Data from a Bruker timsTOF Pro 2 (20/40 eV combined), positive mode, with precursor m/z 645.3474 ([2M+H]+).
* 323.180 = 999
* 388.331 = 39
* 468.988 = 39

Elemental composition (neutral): C17H26N2O2S
